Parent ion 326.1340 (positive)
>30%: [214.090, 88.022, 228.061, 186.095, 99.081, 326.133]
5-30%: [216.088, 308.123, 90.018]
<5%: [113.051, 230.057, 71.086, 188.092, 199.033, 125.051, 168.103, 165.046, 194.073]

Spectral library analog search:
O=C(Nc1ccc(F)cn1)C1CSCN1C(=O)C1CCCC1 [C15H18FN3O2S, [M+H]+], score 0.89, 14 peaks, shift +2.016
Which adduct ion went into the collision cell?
[M+H]+
Which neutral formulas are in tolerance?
C8H20FN9S2 (0.0 ppm), C9H20ClN7O4 (+0.6 ppm), C15H20FN3O2S (+2.1 ppm), C20H17F2NO (-3.4 ppm); 46 CHNOPSFCl formulas within 10 ppm
State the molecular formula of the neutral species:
C15H20FN3O2S
Product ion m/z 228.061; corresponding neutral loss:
C6H10O
Which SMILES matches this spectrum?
CC(C)(C)CC(=O)N1CSCC1C(=O)Nc1ccc(F)cn1
Instrument:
Bruker timsTOF Pro 2
Collision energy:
20 eV
Collision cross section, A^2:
175.6
